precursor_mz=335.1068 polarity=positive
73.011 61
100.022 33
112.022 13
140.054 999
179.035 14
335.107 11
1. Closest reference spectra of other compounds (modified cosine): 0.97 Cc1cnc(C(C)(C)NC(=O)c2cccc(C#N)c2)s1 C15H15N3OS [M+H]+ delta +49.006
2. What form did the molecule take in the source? [M+H]+
3. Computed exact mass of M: 334.0987
4. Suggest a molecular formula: C16H18N2O4S
5. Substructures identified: carboxylic acid; amide; benzene ring; thiazole
6. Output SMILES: Cc1cnc(C(C)(C)NC(=O)c2cccc(OCC(=O)O)c2)s1
7. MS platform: Bruker timsTOF Pro 2
8. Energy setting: stepped 20/40/60 eV
9. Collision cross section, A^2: 182.3
